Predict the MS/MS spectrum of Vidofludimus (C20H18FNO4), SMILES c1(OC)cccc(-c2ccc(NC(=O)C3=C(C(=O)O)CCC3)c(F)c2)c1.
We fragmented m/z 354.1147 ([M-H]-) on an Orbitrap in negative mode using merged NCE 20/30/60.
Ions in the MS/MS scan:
tall (> 30 %): 274.086 [C18H12NO2-] 290.118 [C19H16NO2-] 310.124 [C19H17FNO2-] 354.113 [C20H17FNO4-] | medium (5–30 %): 209.047 [C13H7NO2-] 216.082 273.078 [C18H11NO2-] 275.094 [C18H13NO2-] | short (≤ 5 %): 104.050 201.059 260.070 [C17H10NO2-] 260.107 [C18H14NO-] 276.102 [C18H14NO2-] 288.102 [C19H14NO2-]
